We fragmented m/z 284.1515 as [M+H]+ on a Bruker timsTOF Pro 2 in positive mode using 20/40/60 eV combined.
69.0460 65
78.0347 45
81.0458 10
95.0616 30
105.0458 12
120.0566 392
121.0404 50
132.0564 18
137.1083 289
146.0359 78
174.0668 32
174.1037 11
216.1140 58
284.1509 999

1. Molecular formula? C15H17N5O
2. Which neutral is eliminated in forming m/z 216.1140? C3H4N2
3. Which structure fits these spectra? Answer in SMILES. CC(C)CC(c1nc(-c2ccncc2)no1)n1ccnc1
